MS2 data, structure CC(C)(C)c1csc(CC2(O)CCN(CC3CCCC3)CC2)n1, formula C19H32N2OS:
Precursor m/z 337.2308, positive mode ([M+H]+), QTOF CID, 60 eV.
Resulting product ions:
(82.066 : 20)
(83.087 : 19)
(96.081 : 12)
(100.077 : 12)
(113.043 : 9)
(137.030 : 13)
(140.054 : 13)
(151.046 : 12)
(152.053 : 13)
(154.069 : 22)
(155.077 : 20)
(156.085 : 9)
(164.144 : 10)
(165.062 : 20)
(178.069 : 36)
(180.085 : 12)
(192.085 : 100)
(193.092 : 65)
(206.101 : 12)
(208.116 : 100)
Ion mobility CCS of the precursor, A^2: 187.0
